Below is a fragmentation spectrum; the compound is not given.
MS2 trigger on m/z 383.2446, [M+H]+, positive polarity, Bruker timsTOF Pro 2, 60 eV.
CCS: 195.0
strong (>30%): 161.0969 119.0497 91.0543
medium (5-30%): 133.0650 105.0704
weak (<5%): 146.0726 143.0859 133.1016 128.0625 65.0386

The [M+H]+ assignment implies a neutral mass of 383.2446 - 1.0073 = 382.2373 Da.
Accurate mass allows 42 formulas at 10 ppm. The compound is C22H30N4O2 (+1.2 ppm, 10 rings plus double bonds).
So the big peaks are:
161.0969 C11H13O+, loss of C11H18N4O
133.0650 C9H9O+, loss of C13H22N4O
119.0497 C8H7O+, loss of C14H24N4O
105.0704 C8H9+, loss of C14H22N4O2
91.0543 C7H7+, loss of C15H24N4O2; benzyl/tropylium
Each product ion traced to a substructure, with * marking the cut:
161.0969 *Cc1cccc2c1OC(C)(C)C2
Spectrum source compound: Cc1c(C2C(CNCc3cccc4c3OC(C)(C)C4)CC(=O)N2C)cnn1C, C22H30N4O2.
